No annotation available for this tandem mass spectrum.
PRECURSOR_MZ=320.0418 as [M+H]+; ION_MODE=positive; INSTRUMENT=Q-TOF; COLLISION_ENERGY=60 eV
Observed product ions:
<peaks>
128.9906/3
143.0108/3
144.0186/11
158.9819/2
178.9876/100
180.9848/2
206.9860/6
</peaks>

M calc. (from [M+H]+): 320.0418 - 1.0073 = 319.0345 Da
Mass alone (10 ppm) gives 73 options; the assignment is C12H9ClF3N3O2, error +3.1 ppm, RDBE 8.
How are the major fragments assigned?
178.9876 C7H3ClF3+, loss of C5H7N3O2
143.0108 C7H2F3+, loss of C5H8ClN3O2
Fragment-to-structure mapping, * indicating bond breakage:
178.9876 *c1cc(Cl)cc(C(F)(F)F)c1
143.0108 *c1cc(*)cc(C(F)(F)F)c1
Answer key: 3-chloro-N-[(5-methyl-1,2,4-oxadiazol-3-yl)methyl]-5-(trifluoromethyl)benzamide (C12H9ClF3N3O2); SMILES Cc1nc(CNC(=O)c2cc(Cl)cc(C(F)(F)F)c2)no1
